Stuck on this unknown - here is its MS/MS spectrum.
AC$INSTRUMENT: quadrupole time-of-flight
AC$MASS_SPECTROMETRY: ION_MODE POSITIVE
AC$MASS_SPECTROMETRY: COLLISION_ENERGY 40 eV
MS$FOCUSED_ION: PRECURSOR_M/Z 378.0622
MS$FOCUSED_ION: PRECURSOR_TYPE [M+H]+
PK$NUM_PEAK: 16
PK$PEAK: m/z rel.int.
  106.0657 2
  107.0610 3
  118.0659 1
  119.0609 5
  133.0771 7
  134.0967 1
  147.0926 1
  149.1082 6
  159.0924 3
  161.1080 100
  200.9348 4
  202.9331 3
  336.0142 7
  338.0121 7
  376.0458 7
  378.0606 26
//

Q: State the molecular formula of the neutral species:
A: C17H17BrFN3O
Q: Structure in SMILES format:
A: Fc1cc(Br)ccc1C(=O)NCc1ccc(N2CCCC2)nc1
